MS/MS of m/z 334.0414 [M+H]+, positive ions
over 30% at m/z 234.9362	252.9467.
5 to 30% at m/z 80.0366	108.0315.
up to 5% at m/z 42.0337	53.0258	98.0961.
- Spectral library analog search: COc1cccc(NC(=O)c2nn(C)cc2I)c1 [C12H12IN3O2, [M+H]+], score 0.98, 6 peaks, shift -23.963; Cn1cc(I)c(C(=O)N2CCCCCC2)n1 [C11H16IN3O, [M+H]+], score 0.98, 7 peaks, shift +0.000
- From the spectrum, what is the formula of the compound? C11H16IN3O
- SMILES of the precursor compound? c1c(I)c(C(=O)N2CCCC(C)C2)nn1C
- Instrument: Orbitrap ID-X
- Collision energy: 60% (normalized)
